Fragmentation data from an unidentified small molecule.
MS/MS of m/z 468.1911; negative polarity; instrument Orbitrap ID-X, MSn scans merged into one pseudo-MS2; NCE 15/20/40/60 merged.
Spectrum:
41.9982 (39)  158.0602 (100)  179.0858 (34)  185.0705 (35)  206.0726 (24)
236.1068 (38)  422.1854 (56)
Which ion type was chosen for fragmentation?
[M+HCOO]-
Anyone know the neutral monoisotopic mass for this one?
423.1947
Ion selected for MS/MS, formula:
C28H26N3O4-
Formula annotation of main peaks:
422.1854 C27H24N3O2-, 158.0602 C10H8NO-, 41.9982 CNO-
What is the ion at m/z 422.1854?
C27H24N3O2-
Which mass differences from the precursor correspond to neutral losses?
CH2O2 (formic acid from the adduct) to 422.1854
What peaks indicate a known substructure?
41.9982 = cyanate
Molecular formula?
C27H25N3O2
What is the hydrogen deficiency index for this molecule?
17
Which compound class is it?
Isoquinolones and derivatives
What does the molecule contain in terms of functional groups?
amide; lactam; benzene ring; indole
Deduced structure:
CN1C(=O)c2ccccc2C(C(=O)NCCc2c[nH]c3ccccc23)C1c1ccccc1
